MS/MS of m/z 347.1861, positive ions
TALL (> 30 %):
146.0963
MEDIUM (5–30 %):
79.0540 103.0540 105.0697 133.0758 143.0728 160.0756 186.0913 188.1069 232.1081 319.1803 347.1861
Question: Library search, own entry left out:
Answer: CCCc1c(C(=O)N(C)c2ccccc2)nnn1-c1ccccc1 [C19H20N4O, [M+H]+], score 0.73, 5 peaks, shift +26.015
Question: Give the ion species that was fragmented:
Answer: [M+H]+
Question: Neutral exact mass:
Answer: 346.1794
Question: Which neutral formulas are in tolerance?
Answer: C21H22N4O (-1.6 ppm), C16H22F4N4 (+2.2 ppm), C10H27FN6O4S (-3.0 ppm); 22 CHNOPSFCl formulas within 5 ppm
Question: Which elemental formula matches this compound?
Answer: C21H22N4O
Question: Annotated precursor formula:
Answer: C21H23N4O+
Question: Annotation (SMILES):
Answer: C1Cc2ccccc2N(C(=O)c2nnn(-c3ccc(CC)cc3)c2C)C1
Question: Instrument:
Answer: Orbitrap ID-X
Question: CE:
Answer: stepped or merged NCE 20/30/60
